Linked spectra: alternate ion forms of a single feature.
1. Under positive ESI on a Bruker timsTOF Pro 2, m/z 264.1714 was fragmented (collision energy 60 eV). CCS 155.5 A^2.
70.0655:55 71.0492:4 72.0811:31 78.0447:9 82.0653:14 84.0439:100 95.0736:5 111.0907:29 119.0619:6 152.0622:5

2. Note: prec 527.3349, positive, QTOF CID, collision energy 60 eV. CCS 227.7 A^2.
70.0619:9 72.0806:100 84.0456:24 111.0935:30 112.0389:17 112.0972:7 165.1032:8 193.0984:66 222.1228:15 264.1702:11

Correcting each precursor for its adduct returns 263.1641 from 264.1714 as [M+H]+; 263.1638 from 527.3349 as [2M+H]+.
1. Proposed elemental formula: C14H21N3O2
2. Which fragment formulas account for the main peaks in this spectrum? from the [2M+H]+ precursor, 193.0984 C10H13N2O2+, 112.0389 C5H6NO2+, 111.0935 C6H11N2+, 84.0456 C4H6NO+, 72.0806 C4H10N+
3. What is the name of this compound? N-(2-cyanoethyl)-N-cyclopropyl-5-oxo-1-(propan-2-yl)pyrrolidine-3-carboxamide
4. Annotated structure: CC(C)N1CC(C(=O)N(CCC#N)C2CC2)CC1=O
